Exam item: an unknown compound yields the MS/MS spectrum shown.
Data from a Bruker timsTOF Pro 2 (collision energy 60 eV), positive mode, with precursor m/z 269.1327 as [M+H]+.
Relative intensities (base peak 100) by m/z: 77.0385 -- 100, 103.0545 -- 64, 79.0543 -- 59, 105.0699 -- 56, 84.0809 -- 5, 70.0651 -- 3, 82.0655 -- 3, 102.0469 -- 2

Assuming [M+H]+, what neutral mass results? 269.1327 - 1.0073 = 268.1254 Da.
The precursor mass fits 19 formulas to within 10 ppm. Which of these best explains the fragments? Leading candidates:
C21H16 +0.8 ppm, 96%
C11H14F2N6 +2.3 ppm, 100%
C13H20N2O2S +3.3 ppm, 100%
C18H17FO -3.4 ppm, 96%
Peak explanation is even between C13H20N2O2S and C11H14F2N6. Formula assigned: C13H20N2O2S (+3.3 ppm, RDBE 5).
Which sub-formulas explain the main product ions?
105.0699 C8H9+, loss of C5H12N2O2S
103.0545 C8H7+, loss of C5H14N2O2S
84.0809 C5H10N+, loss of C8H11NO2S
77.0385 C6H5+, loss of C7H16N2O2S; phenyl
70.0651 C4H8N+, loss of C9H13NO2S; pyrrolinium (proline/pyrrolidine immonium)
Parts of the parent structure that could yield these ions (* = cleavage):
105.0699 *c1ccc(C)cc1C
103.0545 *c1ccc(C)cc1C
Best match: Cc1ccc(S(=O)(=O)N2CCCC2CN)c(C)c1 [C13H20N2O2S]
